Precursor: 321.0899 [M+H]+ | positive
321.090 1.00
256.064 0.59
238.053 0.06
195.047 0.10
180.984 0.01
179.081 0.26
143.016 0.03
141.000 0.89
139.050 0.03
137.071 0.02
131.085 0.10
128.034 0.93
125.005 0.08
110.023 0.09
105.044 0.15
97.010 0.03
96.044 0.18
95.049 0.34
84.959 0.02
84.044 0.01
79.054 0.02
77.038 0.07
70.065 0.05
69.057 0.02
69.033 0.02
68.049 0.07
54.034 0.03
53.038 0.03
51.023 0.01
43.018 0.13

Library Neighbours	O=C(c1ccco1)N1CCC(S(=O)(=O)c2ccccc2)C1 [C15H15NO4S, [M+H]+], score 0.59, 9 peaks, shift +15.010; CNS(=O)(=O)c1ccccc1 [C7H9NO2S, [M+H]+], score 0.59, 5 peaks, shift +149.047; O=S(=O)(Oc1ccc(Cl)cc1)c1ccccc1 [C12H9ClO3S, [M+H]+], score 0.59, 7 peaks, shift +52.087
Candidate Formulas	C15H16N2O4S (-1.4 ppm), C9H19Cl2FN4O3 (+2.5 ppm), C14H14FN4O2P (-3.8 ppm), C21H11F3 (+4.2 ppm), C15H14ClFN4O (-4.4 ppm); 40 CHNOPSFCl formulas within 5 ppm
Formula	C15H16N2O4S
Precursor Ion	C15H17N2O4S+
Fragments	195.047 C10H11O2S+; 179.081 C9H11N2O2+; 141.000 C6H5O2S+; 105.044 C6H5N2+; 96.044 C5H6NO+
Diagnostic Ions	77.038 = phenyl; 70.065 = pyrrolinium (proline/pyrrolidine immonium)
Smiles	Cc1cc(C(=O)N2CCC(S(=O)(=O)c3ccccc3)C2)no1
Instrument	Orbitrap ID-X
Collision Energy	NCE 20/30/60 merged
